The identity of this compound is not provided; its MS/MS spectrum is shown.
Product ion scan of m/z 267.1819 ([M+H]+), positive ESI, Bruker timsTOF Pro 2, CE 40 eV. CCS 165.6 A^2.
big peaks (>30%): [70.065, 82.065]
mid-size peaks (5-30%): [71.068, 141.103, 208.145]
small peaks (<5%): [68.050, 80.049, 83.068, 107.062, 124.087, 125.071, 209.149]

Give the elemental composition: C13H22N4O2. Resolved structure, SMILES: n1c(CN2CCCC2C(=O)NC)noc1CCCC. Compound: 1-[(5-butyl-1,2,4-oxadiazol-3-yl)methyl]-N-methylpyrrolidine-2-carboxamide.
